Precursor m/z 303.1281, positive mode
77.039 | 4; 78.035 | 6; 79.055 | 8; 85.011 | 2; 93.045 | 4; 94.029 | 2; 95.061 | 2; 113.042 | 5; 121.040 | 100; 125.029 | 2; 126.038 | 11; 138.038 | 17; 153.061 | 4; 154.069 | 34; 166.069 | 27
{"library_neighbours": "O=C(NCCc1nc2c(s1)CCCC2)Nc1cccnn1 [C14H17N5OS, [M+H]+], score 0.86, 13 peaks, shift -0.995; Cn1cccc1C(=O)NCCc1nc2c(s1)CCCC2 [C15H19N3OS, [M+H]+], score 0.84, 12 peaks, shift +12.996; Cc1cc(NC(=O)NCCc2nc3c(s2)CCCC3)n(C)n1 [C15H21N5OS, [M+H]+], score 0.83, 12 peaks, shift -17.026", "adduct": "[M+H]+", "candidate_formulas": "C15H18N4OS (+2.3 ppm), C13H23N2O2PS (-3.2 ppm), C16H19N2O2P (+8.0 ppm), C12H22N4OS2 (-8.9 ppm), C8H19FN4O7 (-9.8 ppm); 40 CHNOPSFCl formulas within 10 ppm", "formula": "C15H18N4OS", "fragments": "166.069 C9H12NS+, 154.069 C8H12NS+, 138.038 C7H8NS+, 126.038 C6H8NS+, 121.040 C6H5N2O+", "smiles": "s1c(CCNC(=O)Nc2cccnc2)nc2c1CCCC2", "instrument": "Bruker timsTOF Pro 2", "collision_energy": "60 eV", "ccs": "174.3"}
